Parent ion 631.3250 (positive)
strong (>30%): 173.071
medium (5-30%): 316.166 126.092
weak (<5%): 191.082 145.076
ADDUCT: [2M+H]+
FORMULA: C17H21N3O3
FRAGMENTS: 316.166 C17H22N3O3+, 191.082 C10H11N2O2+, 173.071 C10H9N2O+, 126.092 C7H12NO+
SMILES: CCN1CC(COC(=O)c2ccc3c(c2)nc(C)n3C)CC1=O
INSTRUMENT: Bruker timsTOF Pro 2
COLLISION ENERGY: 60 eV
CCS: 235.9
